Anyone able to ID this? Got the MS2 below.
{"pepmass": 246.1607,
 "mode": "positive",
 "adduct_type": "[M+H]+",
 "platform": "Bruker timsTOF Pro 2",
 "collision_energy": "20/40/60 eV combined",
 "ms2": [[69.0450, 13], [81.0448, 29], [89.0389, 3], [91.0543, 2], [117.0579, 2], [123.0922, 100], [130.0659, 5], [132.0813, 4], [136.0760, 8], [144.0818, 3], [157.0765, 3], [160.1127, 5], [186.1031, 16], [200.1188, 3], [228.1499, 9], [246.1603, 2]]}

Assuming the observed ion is [M+H]+, M is 246.1607 - 1.0073 = 245.1534 Da.
Exam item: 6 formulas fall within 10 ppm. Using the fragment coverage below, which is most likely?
C11H20FN3O2 -2.2 ppm, 75%
C14H19N3O +2.5 ppm, 100%
C12H24NO2P -4.3 ppm, 0%
C9H19F4N3 +7.8 ppm, 9%
C7H16FN9 +8.8 ppm, 90%
Under C14H19N3O, m/z 228.1499 reads as C14H18N3+; under C7H16FN9 it has no valid formula.
Most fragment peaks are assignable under C14H19N3O, so it is kept (+2.5 ppm, RDBE 7).
Assigned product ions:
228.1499 C14H18N3+, loss of water (H2O)
160.1127 C11H14N+, loss of C3H6N2O
136.0760 C8H10NO+, loss of C6H10N2
132.0813 C9H10N+, loss of C5H10N2O
130.0659 C9H8N+, loss of C5H12N2O
123.0922 C7H11N2+, loss of C7H9NO
89.0389 C7H5+, loss of C7H15N3O
81.0448 C4H5N2+, loss of C10H15NO
69.0450 C3H5N2+, loss of C11H15NO
Suggested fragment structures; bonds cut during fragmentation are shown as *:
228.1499 *Cc1cccc(NC(C)CCn2cccn2)c1
160.1127 *CCC(C)Nc1cccc(C*)c1
136.0760 *C(*)Nc1cccc(CO)c1
123.0922 *C(C)CCn1cccn1
The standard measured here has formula C14H19N3O and structure CC(CCn1cccn1)Nc1cccc(CO)c1.
